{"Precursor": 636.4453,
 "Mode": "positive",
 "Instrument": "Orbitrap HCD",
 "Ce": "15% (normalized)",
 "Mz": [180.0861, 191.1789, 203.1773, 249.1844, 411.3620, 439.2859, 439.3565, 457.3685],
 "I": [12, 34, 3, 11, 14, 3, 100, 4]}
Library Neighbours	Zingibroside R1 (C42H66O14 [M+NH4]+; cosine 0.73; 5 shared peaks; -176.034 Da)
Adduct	[M+NH4]+
Neutral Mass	618.4132
Formula	C36H58O8
Precursor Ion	C36H62NO8+
Fragments	439.3565 C30H47O2+, 411.3620 C29H47O+, 191.1789 C14H23+
Class	Lipids and lipid-like molecules / Prenol lipids
Np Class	Terpenoids / Triterpenoids / Oleanane triterpenoids
Groups	ester; alcohol; glycoside
Smiles	CC1(C)CCC2(C(=O)OC3OC(CO)C(O)C(O)C3O)CCC3(C)C(=CCC4C5(C)CCC(O)C(C)(C)C5CCC43C)C2C1
Reported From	Panax japonicus, Hemsleya macrosperma, Hemsleya graciliflora, Hemsleya chinensis and 5 more
